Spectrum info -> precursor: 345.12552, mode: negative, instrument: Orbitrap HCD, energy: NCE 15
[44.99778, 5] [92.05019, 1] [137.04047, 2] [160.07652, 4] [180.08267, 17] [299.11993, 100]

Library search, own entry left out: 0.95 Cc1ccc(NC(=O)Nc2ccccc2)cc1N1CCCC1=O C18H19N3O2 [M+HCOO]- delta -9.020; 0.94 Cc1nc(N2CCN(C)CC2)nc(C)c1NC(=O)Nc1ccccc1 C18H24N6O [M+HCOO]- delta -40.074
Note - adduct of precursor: [M+HCOO]-
Monoisotopic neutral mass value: 300.1274
Molecular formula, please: C17H17FN2O2
Neutral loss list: CH2O2 (formic acid from the adduct) to 299.11993
Annotation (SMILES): C(=O)(Nc1ccccc1)N1CCOC(c2ccc(F)cc2)C1
